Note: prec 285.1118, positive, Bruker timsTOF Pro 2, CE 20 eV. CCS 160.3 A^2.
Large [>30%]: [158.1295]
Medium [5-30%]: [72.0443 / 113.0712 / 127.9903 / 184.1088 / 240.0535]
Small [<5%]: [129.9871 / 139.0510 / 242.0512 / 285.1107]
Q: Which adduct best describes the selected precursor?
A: [M+H]+
Q: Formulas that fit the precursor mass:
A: C12H17ClN4O2 (+1.8 ppm), C11H17N4O3P (+2.5 ppm), C9H17FN2O7 (+9.0 ppm); 35 CHNOPSFCl formulas within 10 ppm
Q: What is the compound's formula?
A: C12H17ClN4O2
Q: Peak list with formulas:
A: 158.1295 C7H16N3O+, 113.0712 C5H9N2O+, 72.0443 C3H6NO+
Q: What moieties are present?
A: amide; urea; piperazine; aryl chloride
Q: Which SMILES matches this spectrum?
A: CN(C)C(=O)N1CCN(C(=O)c2cc(Cl)c[nH]2)CC1
